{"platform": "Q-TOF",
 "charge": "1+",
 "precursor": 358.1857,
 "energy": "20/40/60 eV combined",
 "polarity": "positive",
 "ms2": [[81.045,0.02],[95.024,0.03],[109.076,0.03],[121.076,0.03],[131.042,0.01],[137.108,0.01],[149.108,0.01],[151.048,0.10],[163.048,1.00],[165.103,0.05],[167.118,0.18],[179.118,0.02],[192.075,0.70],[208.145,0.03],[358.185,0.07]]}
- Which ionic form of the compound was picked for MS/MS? [M+H]+
- Main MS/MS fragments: 192.075 C7H9F3N3+, 167.118 C9H15N2O+, 163.048 C6H6F3N2+
- Calculated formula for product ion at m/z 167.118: C9H15N2O+
- Formula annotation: C16H22F3N5O
- Give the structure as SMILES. CCn1nccc1C1OCCC1CNCc1nccn1CC(F)(F)F
